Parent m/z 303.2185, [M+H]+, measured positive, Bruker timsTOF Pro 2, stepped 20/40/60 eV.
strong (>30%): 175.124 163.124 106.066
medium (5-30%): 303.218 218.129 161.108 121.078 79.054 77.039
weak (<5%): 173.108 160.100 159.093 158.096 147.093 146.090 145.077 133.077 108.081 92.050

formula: C17H26N4O
smiles: Cc1ccc(CNC(=O)NC2(C)CCC2)c(N2CCCC2)n1
